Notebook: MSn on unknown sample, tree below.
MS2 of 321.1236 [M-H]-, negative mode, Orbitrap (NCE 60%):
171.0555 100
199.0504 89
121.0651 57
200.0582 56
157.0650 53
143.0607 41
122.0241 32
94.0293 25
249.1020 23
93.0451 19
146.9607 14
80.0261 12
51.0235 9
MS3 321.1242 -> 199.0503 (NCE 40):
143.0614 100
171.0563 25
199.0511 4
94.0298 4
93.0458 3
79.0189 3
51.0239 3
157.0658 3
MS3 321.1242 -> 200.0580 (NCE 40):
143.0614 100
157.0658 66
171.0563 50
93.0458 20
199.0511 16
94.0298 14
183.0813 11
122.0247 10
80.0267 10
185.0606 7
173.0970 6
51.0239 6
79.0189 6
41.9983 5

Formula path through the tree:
C19H17N2O3- -(C8H10O)-> C11H7N2O2-
C19H17N2O3- -(C8H9O)-> C11H8N2O2-
Q: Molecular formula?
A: C19H18N2O3
Q: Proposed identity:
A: 5-[(2,5-dimethylphenoxy)methyl]-N-(4-pyridinyl)-2-furamide
Q: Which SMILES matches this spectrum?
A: c1c(C)ccc(C)c1OCc1ccc(C(=O)Nc2ccncc2)o1
